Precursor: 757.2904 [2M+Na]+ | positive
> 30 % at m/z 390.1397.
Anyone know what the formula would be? C18H20F3N3O2. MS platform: Bruker timsTOF Pro 2. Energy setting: 40 eV. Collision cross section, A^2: 261.2.
